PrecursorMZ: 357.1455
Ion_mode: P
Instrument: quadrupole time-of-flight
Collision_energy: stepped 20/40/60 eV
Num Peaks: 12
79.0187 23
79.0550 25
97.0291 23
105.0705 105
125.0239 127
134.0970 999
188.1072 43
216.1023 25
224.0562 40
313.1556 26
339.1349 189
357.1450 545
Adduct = [M+H]+
Formula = C19H20N2O5
Groups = carboxylic acid, amide, lactam, benzene ring, furan
Smiles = Cc1cccc(N2CC(C(=O)NCc3ccc(C(=O)O)o3)CC2=O)c1C
